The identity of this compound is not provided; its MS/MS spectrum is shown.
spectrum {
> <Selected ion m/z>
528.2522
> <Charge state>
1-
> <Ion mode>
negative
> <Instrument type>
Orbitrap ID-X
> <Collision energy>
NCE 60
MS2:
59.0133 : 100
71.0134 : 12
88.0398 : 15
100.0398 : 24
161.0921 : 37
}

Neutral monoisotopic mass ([M+HCOO]-): 528.2522 - 44.9982 = 483.2540 Da
Accurate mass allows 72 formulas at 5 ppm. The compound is C18H37N5O10 (-0.1 ppm, 3 rings plus double bonds).
MS2 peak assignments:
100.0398 C4H6NO2-, loss of C15H32N4O10
88.0398 C3H6NO2-, loss of C16H32N4O10
71.0134 C3H3O2-, loss of C16H35N5O10
59.0133 C2H3O2-, loss of C17H35N5O10; acetate or sugar cross-ring ion
Fragment-to-structure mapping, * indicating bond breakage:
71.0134 *C(O)C(*)CO
Structure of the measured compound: bekanamycin, C18H37N5O10, NCC1OC(OC2C(N)CC(N)C(OC3OC(CO)C(O)C(N)C3O)C2O)C(N)C(O)C1O.
Which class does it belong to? Organooxygen compounds / Carbohydrates and carbohydrate conjugates
Best-documented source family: Streptomycetaceae
